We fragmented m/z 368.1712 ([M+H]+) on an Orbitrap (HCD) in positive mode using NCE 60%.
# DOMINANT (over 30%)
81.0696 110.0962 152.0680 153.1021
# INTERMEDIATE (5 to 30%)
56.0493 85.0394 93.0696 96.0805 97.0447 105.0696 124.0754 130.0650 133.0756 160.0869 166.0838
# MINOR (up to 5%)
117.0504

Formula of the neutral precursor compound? C19H21N5O3. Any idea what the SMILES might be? O=C(CN1C(=O)NC2(CCCCC2)C1=O)Nc1cccc(-c2cn[nH]c2)c1.
